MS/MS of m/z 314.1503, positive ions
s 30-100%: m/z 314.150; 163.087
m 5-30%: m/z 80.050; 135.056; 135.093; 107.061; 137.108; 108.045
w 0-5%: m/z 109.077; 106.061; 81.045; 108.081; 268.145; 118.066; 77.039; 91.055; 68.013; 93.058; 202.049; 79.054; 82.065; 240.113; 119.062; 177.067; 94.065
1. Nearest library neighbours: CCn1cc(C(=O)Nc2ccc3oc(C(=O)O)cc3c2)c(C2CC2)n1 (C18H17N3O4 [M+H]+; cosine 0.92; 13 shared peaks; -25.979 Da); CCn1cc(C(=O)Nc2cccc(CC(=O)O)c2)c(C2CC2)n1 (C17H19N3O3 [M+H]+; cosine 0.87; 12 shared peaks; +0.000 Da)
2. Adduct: [M+H]+
3. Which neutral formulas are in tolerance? C17H19N3O3 (+1.2 ppm), C14H23ClF3NO (+3.2 ppm), C10H16FN9O2 (+6.1 ppm), C9H24ClN7OS (-6.8 ppm); 35 CHNOPSFCl formulas within 10 ppm
4. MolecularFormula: C17H19N3O3
5. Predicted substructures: carboxylic acid, amide, benzene ring, pyrazole
6. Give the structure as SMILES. CCn1cc(C(=O)Nc2ccc(CC(=O)O)cc2)c(C2CC2)n1
7. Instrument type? Bruker timsTOF Pro 2
8. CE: stepped 20/40/60 eV
9. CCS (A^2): 173.3
